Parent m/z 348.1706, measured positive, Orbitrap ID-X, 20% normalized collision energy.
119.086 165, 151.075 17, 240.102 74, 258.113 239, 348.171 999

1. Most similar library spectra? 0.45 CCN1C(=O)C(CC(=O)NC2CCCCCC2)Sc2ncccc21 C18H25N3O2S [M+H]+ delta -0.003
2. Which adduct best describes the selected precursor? [M+H]+
3. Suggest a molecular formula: C21H21N3O2
4. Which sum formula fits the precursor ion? C21H22N3O2+
5. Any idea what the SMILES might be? Cc1cccc(NC(=O)c2cccn(Cc3cc(C)ccc3C)c2=O)n1
